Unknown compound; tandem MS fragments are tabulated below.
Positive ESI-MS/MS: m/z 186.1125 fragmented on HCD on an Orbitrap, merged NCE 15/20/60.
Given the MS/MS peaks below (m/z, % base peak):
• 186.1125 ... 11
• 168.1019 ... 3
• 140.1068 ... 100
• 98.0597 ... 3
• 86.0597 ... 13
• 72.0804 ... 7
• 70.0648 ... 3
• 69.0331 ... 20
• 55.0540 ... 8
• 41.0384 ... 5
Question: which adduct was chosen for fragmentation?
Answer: [M+H]+
Question: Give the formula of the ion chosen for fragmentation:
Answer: C9H16NO3+
Question: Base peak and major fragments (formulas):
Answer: 140.1068 C8H14NO+; 86.0597 C4H8NO+; 72.0804 C4H10N+; 69.0331 C4H5O+; 55.0540 C4H7+
Question: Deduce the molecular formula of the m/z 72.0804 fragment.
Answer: C4H10N+
Question: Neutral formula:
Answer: C9H15NO3
Question: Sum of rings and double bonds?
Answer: 3
Question: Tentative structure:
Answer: CC(C)C(C(=O)O)N1CCCC1=O
